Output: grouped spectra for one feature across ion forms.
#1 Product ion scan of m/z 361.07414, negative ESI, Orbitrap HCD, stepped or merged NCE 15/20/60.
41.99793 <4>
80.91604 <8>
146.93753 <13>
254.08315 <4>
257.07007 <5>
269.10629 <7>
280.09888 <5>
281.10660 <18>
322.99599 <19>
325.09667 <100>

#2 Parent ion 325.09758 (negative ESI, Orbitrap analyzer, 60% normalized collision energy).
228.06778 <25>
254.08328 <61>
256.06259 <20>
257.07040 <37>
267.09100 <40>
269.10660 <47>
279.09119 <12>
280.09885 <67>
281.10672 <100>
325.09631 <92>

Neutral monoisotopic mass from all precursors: 326.1047 from 361.07414 as [M+Cl]-; 326.1049 from 325.09758 as [M-H]-.
Formula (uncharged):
C21H14N2O2
Which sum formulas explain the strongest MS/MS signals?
from the [M-H]- precursor, 281.10672 C20H13N2-; 280.09885 C20H12N2-; 279.09119 C20H11N2-
Deduced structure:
c1cc(-c2c(O)cccc2O)ccc1-c1ccc2[nH]cc(C#N)c2c1
